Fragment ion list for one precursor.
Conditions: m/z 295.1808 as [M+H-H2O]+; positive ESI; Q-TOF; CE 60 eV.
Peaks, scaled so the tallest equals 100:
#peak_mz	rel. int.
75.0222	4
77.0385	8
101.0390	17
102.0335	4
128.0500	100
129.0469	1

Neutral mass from [M+H-H2O]+: 295.1808 + 17.0033 = 312.1841 Da.
The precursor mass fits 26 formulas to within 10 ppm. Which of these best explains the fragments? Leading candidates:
C19H24N2O2 +1.0 ppm, 100%
C16H25FN2O3 -2.7 ppm, 25%
C17H29O3P -4.3 ppm, 23%
C12H21FN8O +5.9 ppm, 100%
C16H28N2O2S -9.8 ppm, 25%
Rather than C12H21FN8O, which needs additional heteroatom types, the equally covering C19H24N2O2 is selected (+1.0 ppm, RDBE 9).
Fragment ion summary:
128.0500 C9H6N+, loss of C10H17NO
102.0335 C7H4N+, loss of C12H19NO
77.0385 C6H5+, loss of C13H18N2O; phenyl
This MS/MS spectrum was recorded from CC(C)CC1(CO)CCCN1C(=O)c1nccc2ccccc12, which has the formula C19H24N2O2.
FYI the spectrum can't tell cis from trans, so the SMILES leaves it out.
